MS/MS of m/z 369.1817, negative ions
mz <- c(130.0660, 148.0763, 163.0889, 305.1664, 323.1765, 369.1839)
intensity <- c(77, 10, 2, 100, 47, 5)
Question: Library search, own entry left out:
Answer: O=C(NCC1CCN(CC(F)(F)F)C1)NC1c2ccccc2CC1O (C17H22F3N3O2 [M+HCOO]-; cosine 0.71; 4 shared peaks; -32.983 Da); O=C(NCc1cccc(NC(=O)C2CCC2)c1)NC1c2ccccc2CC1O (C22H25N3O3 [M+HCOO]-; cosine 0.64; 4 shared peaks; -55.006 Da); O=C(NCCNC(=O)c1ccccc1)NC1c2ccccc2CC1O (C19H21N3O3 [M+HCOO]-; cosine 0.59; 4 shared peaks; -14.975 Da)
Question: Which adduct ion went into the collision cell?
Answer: [M+HCOO]-
Question: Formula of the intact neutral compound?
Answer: C20H24N2O2
Question: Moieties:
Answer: alcohol, urea, benzene ring
Question: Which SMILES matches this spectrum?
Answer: Cc1ccc(CCNC(=O)NC2c3ccccc3CC2O)c(C)c1
Question: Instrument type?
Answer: Bruker timsTOF Pro 2
Question: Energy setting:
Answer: 20 eV
Question: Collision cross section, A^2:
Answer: 196.0
